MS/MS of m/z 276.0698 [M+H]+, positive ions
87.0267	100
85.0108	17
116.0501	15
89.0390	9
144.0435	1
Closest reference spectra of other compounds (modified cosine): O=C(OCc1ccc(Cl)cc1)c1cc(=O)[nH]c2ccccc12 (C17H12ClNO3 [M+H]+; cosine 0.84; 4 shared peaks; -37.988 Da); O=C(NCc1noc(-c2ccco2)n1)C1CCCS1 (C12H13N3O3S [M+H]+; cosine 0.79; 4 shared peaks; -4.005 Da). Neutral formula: C14H13NO3S. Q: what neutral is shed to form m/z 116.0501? C6H8O3S. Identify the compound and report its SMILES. O=C(OC1CCSC1)c1coc(-c2ccccc2)n1. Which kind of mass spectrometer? Bruker timsTOF Pro 2. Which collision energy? 60 eV.
